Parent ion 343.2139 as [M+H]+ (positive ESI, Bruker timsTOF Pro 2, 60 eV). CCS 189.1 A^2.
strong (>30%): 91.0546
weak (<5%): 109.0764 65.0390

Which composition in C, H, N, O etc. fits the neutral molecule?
C19H26N4O2
Q: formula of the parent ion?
C19H27N4O2+
Anyone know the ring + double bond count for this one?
9
Top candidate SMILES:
Cc1nn(Cc2ccccc2)c(C)c1CNC(=O)NCC1(O)CCC1
